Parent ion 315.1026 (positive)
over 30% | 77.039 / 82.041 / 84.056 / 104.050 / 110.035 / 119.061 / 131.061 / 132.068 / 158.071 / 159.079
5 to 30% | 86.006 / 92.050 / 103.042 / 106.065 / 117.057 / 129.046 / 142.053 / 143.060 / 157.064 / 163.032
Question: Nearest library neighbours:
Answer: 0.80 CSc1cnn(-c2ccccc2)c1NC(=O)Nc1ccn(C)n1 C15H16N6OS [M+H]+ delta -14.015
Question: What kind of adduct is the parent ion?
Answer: [M+H]+
Question: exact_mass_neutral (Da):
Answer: 314.0950
Question: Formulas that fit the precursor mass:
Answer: C14H14N6OS (+1.1 ppm), C11H21ClFN2O3P (-2.9 ppm), C11H20F2N2O2S2 (+6.0 ppm), C16H20F2S2 (-6.8 ppm), C18H18O3S (-7.5 ppm); 60 CHNOPSFCl formulas within 10 ppm
Question: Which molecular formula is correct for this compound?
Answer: C14H14N6OS
Question: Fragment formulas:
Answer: 158.071 C9H8N3+, 143.060 C9H7N2+, 142.053 C9H6N2+, 110.035 C4H4N3O+, 84.056 C3H6N3+, 82.041 C3H4N3+, 77.039 C6H5+
Question: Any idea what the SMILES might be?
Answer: CSc1cnn(-c2ccccc2)c1NC(=O)Nc1cc[nH]n1
Question: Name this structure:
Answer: 3-[4-(methylsulfanyl)-1-phenyl-1H-pyrazol-5-yl]-1-(1H-pyrazol-3-yl)urea
Question: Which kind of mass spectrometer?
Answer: Bruker timsTOF Pro 2
Question: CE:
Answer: 60 eV
Question: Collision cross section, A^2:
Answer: 175.9
